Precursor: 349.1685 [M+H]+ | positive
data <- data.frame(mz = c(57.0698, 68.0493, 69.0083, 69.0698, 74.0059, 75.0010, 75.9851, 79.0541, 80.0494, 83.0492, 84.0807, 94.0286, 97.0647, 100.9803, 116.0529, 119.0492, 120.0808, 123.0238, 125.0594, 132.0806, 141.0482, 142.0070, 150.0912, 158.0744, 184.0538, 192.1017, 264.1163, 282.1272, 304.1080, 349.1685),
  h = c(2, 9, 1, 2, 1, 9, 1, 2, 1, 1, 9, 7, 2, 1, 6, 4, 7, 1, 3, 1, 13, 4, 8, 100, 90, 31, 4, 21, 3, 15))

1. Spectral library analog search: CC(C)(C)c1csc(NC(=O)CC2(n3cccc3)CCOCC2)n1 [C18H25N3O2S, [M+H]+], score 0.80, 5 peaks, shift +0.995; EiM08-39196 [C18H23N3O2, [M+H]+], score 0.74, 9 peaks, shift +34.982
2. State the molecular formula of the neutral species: C17H24N4O2S
3. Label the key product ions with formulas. 282.1272 C13H20N3O2S+, 192.1017 C11H14NO2+, 184.0538 C7H10N3OS+, 158.0744 C6H12N3S+, 150.0912 C9H12NO+, 141.0482 C6H9N2S+, 120.0808 C8H10N+, 68.0493 C4H6N+
4. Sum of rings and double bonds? 8
5. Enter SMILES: CC(C)Cc1nnc(NC(=O)CC2(n3cccc3)CCOCC2)s1
6. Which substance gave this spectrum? EiM08-38804
7. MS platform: Orbitrap ID-X
8. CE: stepped or merged NCE 20/30/60
